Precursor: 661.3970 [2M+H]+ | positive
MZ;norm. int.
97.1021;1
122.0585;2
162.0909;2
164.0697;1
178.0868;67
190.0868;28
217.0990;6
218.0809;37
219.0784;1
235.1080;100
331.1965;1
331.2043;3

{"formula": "C19H26N2O3", "fragments": "235.1080 C12H15N2O3+; 218.0809 C12H12NO3+; 178.0868 C10H12NO2+", "smiles": "C1CCC(=O)N1c1cccc(OCC(=O)NC2CCCCCC2)c1", "instrument": "Bruker timsTOF Pro 2", "collision_energy": "60 eV", "ccs": "256.0"}
